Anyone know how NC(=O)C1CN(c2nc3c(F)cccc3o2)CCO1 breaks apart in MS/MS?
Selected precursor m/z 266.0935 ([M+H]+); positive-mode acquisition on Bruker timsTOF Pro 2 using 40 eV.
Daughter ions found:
165.0464 100 = C8H6FN2O+
221.0726 66 = C11H10FN2O2+
193.0411 21 = C9H6FN2O2+
177.0464 12 = C9H6FN2O+
179.0617 10 = C9H8FN2O+
152.0482 9
138.0352 7 = C7H5FNO+
203.0621 5 = C11H8FN2O+
Collision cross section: 151.5
